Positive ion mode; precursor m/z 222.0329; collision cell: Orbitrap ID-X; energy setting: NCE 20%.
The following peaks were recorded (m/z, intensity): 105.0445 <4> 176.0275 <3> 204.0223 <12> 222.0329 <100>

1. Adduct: [M+H]+
2. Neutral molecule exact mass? 221.0259
3. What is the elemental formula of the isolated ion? C9H8N3O2S+
4. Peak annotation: 204.0223 C9H6N3OS+
5. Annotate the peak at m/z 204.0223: C9H6N3OS+
6. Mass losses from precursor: H2O (water) to 204.0223
7. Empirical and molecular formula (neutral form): C9H7N3O2S
8. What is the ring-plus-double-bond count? 8
9. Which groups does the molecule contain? carboxylic acid; pyridine; thiazole
10. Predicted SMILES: O=C(O)c1csc(Nc2ccccn2)n1
